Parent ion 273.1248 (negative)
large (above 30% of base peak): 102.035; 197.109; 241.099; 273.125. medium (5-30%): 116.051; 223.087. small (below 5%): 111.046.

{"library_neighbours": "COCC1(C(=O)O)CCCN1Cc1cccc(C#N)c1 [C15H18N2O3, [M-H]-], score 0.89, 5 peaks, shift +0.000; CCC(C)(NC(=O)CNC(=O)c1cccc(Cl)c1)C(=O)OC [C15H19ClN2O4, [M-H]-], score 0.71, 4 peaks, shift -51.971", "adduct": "[M-H]-", "neutral_mass": "274.1317", "formula": "C15H18N2O3", "fragments": "241.099 C14H13N2O2-, 197.109 C13H13N2-, 102.035 C7H4N-", "smiles": "C1CN(Cc2ccc(C#N)cc2)C(COC)(C(=O)O)C1", "instrument": "Bruker timsTOF Pro 2", "collision_energy": "20 eV", "ccs": "167.5"}
